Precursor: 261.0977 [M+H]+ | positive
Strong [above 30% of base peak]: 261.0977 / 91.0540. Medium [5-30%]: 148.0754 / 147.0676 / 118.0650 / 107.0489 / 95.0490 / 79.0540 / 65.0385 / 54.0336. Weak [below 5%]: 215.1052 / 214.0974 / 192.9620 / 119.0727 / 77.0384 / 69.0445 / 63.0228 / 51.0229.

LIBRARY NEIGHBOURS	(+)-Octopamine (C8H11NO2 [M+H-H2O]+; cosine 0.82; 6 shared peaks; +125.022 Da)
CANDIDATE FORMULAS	C12H12N4O3 (-2.0 ppm), C11H20Cl2F2 (-2.3 ppm), C9H18F2O4S (+4.0 ppm), C12H15ClF2N2 (+4.8 ppm); 12 CHNOPSFCl formulas within 5 ppm
FORMULA	C12H12N4O3
NEUTRAL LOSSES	NO2 (a nitro radical) to 215.1052
CLASS	Allyl-type 1,3-dipolar organic compounds / Organic nitro compounds
GROUPS	amide, nitro, benzene ring, imidazole
NAME	Benznidazole
SMILES	O=C(Cn1ccnc1[N+](=O)[O-])NCc1ccccc1
INSTRUMENT	Orbitrap ID-X, MSn scans merged into one pseudo-MS2
COLLISION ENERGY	merged NCE 15/20/30/40/60
